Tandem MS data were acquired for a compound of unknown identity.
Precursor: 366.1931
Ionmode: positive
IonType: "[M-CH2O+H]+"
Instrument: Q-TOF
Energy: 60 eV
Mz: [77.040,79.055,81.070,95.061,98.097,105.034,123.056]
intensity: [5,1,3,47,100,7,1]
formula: C20H30ClN3O3
groups: amide; alcohol; tertiary amine; aniline nitrogen; benzene ring; piperidine; aryl chloride
smiles: N1(CC(=O)N(C)CC2CCN(CC(C)O)CC2)CCOc2ccc(Cl)cc21
